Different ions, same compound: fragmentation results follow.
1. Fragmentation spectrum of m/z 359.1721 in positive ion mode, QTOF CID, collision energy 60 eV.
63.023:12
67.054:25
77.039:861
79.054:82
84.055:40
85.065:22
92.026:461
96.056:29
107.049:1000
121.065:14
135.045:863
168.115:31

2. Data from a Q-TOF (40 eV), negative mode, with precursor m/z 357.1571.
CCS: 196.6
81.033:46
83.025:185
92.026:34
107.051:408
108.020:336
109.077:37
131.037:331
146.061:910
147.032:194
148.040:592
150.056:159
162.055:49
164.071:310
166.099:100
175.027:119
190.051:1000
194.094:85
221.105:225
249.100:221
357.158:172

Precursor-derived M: 358.1648 from 359.1721 as [M+H]+; 358.1644 from 357.1571 as [M-H]-.
So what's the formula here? C18H22N4O4
Main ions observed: from the [M-H]- precursor, 190.051 C10H8NO3-, 148.040 C8H6NO2-, 146.061 C9H8NO-, 108.020 C4H2N3O-, 107.051 C7H7O-
Connectivity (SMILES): C(C1CCCO1)n1cc(NC(=O)CNC(=O)c2cccc(OC)c2)cn1
Exam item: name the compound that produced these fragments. 2-[(3-methoxyphenyl)formamido]-N-{1-[(oxolan-2-yl)methyl]-1H-pyrazol-4-yl}acetamide
